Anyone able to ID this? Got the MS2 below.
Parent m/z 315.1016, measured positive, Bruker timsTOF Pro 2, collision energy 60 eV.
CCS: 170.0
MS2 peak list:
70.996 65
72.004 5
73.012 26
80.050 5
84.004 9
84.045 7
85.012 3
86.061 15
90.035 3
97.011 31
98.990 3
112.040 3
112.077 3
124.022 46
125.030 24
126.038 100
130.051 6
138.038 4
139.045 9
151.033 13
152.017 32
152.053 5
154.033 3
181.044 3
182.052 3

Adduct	[M+H]+
Formula	C13H18N2O5S
Smiles	COC(C)c1nc(C)c(C(=O)N2CCOC(C(=O)O)C2)s1
